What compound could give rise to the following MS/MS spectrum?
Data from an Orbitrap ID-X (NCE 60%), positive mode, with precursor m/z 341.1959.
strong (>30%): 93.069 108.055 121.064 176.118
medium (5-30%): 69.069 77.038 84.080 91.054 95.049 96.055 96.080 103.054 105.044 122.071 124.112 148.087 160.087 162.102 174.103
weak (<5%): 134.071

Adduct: [M+H]+
Formula: C19H24N4O2
Smiles: CC(Oc1ccccc1)C(=O)NCC1CCN(c2cnccn2)CC1
